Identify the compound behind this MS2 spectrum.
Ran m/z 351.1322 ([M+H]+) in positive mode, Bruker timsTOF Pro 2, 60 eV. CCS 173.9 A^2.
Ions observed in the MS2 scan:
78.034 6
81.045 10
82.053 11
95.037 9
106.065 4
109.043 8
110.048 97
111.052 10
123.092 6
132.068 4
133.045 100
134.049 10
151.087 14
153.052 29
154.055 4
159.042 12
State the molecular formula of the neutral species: C18H17F3N2O2. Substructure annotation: amide, benzene ring, pyridine, trifluoromethyl. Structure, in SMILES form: CC1CN(C(=O)CCc2ccccc2C(F)(F)F)c2cccnc2O1. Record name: 1-{3-methyl-1H,2H,3H-pyrido[2,3-b][1,4]oxazin-1-yl}-3-[2-(trifluoromethyl)phenyl]propan-1-one.
